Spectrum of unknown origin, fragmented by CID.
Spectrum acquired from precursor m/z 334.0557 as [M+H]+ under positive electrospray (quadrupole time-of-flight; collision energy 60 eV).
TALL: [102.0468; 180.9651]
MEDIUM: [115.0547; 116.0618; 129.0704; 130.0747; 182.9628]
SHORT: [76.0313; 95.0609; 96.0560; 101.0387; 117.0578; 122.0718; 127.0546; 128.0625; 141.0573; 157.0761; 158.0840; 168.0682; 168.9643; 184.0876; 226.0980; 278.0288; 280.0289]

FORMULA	C15H16BrN3O
SMILES	Cn1cc(NC(=O)C2(c3ccc(Br)cc3)CCC2)cn1
